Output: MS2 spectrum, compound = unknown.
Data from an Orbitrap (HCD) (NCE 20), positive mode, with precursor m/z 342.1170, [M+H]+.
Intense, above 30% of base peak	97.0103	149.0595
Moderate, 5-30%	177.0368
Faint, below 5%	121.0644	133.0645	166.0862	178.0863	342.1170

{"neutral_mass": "341.1086", "precursor_ion": "C19H20NO3S+", "fragments": "178.0863 C10H12NO2+; 177.0368 C10H9OS+; 166.0862 C9H12NO2+; 149.0595 C9H9O2+; 133.0645 C9H9O+; 121.0644 C8H9O+; 97.0103 C5H5S+", "formula": "C19H19NO3S", "rdbe": "11", "groups": "amide, benzene ring, furan, thiophene", "smiles": "CCOc1ccccc1C(=O)N(Cc1ccoc1)Cc1cccs1"}
